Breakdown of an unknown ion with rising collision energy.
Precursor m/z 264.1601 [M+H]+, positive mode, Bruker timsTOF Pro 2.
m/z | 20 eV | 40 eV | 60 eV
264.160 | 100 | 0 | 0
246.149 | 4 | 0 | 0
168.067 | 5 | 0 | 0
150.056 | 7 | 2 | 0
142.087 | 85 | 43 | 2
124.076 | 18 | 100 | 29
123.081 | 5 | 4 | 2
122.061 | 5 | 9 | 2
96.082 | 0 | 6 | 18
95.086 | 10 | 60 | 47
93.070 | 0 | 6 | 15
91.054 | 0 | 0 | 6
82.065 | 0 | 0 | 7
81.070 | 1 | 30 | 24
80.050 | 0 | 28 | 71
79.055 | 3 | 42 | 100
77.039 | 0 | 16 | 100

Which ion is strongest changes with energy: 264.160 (C15H22NO3+) at the low end, 79.055 (C6H7+) at the high end.
{"fragments": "142.087 C7H12NO2+; 124.076 C7H10NO+; 96.082 C6H10N+; 95.086 C7H11+; 93.070 C7H9+; 81.070 C6H9+; 80.050 C5H6N+; 79.055 C6H7+", "formula": "C15H21NO3", "smiles": "O=C(O)C1CC2CCC1N2C(=O)CC1=CCCCC1", "name": "7-[2-(cyclohex-1-en-1-yl)acetyl]-7-azabicyclo[2.2.1]heptane-2-carboxylic acid"}
